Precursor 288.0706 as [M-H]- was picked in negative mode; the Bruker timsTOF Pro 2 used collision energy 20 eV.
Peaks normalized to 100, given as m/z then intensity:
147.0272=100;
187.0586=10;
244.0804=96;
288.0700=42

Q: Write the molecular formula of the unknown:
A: C15H15NO3S
Q: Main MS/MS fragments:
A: 244.0804 C14H14NOS-; 147.0272 C9H7S-
Q: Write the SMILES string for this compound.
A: Cc1c(C(=O)N2CCCC2C(=O)O)sc2ccccc12
Q: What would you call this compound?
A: 1-(3-methyl-1-benzothiophene-2-carbonyl)pyrrolidine-2-carboxylic acid
